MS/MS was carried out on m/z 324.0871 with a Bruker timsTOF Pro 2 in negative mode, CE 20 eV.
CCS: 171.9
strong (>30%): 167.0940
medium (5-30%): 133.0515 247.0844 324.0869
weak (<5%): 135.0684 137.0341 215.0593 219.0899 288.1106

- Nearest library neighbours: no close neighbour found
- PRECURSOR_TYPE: [M-H]-
- What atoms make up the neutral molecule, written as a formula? C13H16ClN5O3
- Identify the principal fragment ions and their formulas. 215.0593 C9H12ClN2O2-, 167.0940 C7H11N4O-, 133.0515 C6H5N4-
- The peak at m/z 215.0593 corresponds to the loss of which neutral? C4H3N3O
- Structural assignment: COC1CC(c2ncn[nH]2)N(C(=O)Cc2c(C)noc2Cl)C1
